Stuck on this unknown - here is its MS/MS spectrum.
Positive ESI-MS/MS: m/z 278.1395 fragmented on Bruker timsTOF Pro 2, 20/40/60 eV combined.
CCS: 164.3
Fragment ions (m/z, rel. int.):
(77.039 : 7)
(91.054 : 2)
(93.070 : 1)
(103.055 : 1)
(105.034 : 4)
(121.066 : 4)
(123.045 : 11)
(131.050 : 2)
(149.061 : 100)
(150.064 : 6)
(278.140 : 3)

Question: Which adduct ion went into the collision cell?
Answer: [M+H]+
Question: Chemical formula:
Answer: C15H19NO4
Question: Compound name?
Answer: 1-({[(2,3-dihydro-1,4-benzodioxin-6-yl)methyl](methyl)amino}methyl)cyclopropane-1-carboxylic acid
Question: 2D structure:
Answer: CN(Cc1ccc2c(c1)OCCO2)CC1(C(=O)O)CC1
